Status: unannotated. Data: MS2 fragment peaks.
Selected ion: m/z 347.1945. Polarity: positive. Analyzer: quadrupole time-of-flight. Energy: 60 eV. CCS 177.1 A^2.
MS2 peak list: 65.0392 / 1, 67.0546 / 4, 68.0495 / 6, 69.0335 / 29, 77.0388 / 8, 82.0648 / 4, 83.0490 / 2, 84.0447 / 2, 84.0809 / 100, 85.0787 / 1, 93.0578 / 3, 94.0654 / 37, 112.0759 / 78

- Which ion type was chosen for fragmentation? [M+H]+
- MS2 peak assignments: 112.0759 C6H10NO+, 94.0654 C6H8N+, 84.0809 C5H10N+, 77.0388 C6H5+, 69.0335 C4H5O+
- Are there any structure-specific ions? 84.0809 = tetrahydropyridinium (piperidine type)
- Predicted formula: C17H25F3N2O2
- Total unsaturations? 5
- Detected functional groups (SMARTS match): amide, piperidine, trifluoromethyl
- Predicted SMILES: O=C(C1CC1)N1CCC(C(=O)N(CC2CCC2)CC(F)(F)F)CC1
